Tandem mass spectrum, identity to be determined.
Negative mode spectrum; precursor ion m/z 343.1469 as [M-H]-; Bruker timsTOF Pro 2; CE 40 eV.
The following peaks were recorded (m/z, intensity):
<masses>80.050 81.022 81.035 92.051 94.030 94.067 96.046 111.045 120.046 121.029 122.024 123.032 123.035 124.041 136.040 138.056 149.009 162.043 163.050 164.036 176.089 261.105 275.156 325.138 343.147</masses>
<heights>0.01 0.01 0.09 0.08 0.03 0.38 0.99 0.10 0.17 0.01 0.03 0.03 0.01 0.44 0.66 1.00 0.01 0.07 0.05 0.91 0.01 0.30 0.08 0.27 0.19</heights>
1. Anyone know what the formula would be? C19H21FN2O3
2. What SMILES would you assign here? c1(=O)cc(O)cc(C)n1CC(=O)NCC1(Cc2ccc(F)cc2)CC1
